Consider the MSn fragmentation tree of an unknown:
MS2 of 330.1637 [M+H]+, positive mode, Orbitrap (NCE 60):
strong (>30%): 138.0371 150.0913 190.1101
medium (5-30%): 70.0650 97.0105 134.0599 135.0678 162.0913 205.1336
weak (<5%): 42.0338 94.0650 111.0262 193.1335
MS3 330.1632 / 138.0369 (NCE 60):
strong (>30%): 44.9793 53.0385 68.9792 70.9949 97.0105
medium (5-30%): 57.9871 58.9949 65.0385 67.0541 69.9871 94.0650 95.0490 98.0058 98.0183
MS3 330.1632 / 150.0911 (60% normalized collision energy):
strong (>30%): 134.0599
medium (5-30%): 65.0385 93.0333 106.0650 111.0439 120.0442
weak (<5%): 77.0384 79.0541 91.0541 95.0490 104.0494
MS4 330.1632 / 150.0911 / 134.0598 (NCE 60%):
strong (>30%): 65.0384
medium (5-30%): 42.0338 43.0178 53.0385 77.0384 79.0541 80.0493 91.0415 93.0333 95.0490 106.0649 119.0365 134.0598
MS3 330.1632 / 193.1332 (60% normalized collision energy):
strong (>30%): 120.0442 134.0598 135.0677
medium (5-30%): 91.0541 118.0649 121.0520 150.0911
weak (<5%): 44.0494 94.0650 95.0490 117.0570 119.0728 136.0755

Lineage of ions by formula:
C18H24N3OS+, minus C11H16N2O gives C7H8NS+
C18H24N3OS+, minus C9H12N2S gives C9H12NO+, minus CH4 gives C8H8NO+
C18H24N3OS+, minus C7H7NS gives C11H17N2O+
Formula: C18H23N3OS
Connectivity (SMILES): COc1ccccc1N1CCN(Cc2nc3c(s2)CCC3)CC1
